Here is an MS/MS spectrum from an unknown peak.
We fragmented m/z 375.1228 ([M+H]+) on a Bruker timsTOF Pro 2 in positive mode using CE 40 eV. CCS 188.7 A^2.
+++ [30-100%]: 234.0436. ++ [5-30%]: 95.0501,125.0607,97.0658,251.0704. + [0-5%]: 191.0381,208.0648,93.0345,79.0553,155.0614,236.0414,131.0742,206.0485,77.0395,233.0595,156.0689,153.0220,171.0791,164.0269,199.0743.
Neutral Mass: 374.1146
Fragments: 234.0436 C11H9ClN3O+; 125.0607 C7H9O2+; 95.0501 C6H7O+
Formula: C18H19ClN4O3
Smiles: COCC(NC(=O)Nc1nn(-c2ccccc2Cl)cc1C)c1ccco1
